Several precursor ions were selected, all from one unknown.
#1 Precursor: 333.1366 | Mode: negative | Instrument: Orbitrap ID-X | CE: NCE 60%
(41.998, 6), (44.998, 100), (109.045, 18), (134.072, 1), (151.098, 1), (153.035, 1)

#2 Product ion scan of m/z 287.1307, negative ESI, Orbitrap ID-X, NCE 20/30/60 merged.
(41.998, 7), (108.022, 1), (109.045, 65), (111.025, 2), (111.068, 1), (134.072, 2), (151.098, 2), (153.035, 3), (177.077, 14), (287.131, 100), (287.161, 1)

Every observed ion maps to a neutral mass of 288.1384 from 333.1366 as [M+HCOO]-; 288.1380 from 287.1307 as [M-H]-.
Which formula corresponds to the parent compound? C15H17FN4O. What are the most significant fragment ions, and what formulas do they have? from the [M-H]- precursor, 177.077 C8H9N4O-, 109.045 C7H6F-, 41.998 CNO-. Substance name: 2-(4-fluorophenyl)-N-{2-methyl-5H,6H,7H,8H-[1,2,4]triazolo[1,5-a]pyridin-6-yl}acetamide. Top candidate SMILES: Fc1ccc(CC(=O)NC2CCc3nc(C)nn3C2)cc1.
